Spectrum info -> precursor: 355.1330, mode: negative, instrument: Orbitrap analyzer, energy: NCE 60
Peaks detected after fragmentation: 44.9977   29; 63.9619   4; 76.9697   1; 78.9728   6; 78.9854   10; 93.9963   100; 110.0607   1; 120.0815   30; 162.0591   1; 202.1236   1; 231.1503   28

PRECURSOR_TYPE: [M+HCOO]-. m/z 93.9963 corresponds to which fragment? CH4NO2S-. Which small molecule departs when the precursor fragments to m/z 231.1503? C2H4O4S. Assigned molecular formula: C15H22N2O3S. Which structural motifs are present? amide, sulfonamide, benzene ring, piperidine. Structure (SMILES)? N1(S(C)(=O)=O)CCC(C(=O)Nc2cc(C)cc(C)c2)CC1.
